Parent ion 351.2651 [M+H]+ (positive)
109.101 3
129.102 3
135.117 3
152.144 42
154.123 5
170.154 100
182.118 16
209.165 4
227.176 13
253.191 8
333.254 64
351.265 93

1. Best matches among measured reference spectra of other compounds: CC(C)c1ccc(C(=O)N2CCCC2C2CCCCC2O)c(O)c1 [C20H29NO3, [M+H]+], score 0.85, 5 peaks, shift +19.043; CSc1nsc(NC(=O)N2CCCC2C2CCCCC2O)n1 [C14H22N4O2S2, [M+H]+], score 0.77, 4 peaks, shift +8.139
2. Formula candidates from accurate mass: C13H34N8OS (+0.6 ppm), C18H39O4P (-2.2 ppm), C20H34N2O3 (+2.5 ppm), C18H31FN6 (-4.6 ppm), C20H37ClF2 (+7.5 ppm); 17 CHNOPSFCl formulas within 10 ppm
3. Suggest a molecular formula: C20H34N2O3
4. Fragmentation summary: 333.254 C20H33N2O2+; 253.191 C14H25N2O2+; 227.176 C12H23N2O2+; 209.165 C12H21N2O+; 182.118 C10H16NO2+; 170.154 C10H20NO+; 154.123 C9H16NO+; 152.144 C10H18N+
5. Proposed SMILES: CC1(C)CN(C(=O)CNC(=O)CCC2CCCC2)CC2(CCCC2)O1
6. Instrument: Bruker timsTOF Pro 2
7. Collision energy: 20 eV
8. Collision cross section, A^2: 194.6
